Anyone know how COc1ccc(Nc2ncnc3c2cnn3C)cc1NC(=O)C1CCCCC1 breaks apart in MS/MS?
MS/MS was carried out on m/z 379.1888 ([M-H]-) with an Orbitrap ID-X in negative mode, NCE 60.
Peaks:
BEGIN PEAKS
picco 41.998 int. 7
picco 253.084 int. 74
picco 254.092 int. 69
picco 281.079 int. 100
picco 347.163 int. 18
END PEAKS
